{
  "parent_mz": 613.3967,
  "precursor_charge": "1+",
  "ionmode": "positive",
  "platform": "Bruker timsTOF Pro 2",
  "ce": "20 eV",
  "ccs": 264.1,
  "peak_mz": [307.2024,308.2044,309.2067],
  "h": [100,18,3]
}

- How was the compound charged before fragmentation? [2M+H]+
- Determine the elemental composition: C17H26N2O3
- Annotate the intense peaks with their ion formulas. 307.2024 C17H27N2O3+
